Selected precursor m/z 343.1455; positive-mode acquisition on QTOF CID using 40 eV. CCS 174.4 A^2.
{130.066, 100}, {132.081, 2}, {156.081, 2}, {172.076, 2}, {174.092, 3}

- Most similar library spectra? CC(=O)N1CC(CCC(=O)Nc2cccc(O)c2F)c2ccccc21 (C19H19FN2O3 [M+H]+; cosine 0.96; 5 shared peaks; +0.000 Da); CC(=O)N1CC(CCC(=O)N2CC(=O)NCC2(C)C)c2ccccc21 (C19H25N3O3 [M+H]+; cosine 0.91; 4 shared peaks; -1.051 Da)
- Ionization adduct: [M+H]+
- Neutral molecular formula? C19H19FN2O3
- Report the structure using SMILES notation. CC(=O)N1CC(CCC(=O)Nc2cc(F)ccc2O)c2ccccc21
